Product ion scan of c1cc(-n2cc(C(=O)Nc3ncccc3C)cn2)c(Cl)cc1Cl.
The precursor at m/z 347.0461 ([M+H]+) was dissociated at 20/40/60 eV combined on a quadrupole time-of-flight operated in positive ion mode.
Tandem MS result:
# over 30%
238.9783; 347.0474
# 5 to 30%
92.0502; 144.9613; 171.9724; 176.0141; 183.9724; 204.0093; 210.9833; 329.0366
# up to 5%
147.9953; 149.0024; 156.9613; 172.9694; 175.0064; 211.9672; 212.9986
